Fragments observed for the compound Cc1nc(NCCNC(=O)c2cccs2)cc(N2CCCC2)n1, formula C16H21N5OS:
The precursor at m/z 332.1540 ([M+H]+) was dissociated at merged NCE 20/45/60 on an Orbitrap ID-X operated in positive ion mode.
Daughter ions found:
70.0649, Intensität 2
96.0441, Intensität 3
110.9896, Intensität 62
121.0758, Intensität 8
138.1023, Intensität 6
145.0395, Intensität 6
153.0481, Intensität 3
154.0318, Intensität 39
164.1181, Intensität 3
179.1289, Intensität 40
181.0424, Intensität 4
200.0813, Intensität 4
205.1447, Intensität 50
314.1435, Intensität 34
332.1536, Intensität 100
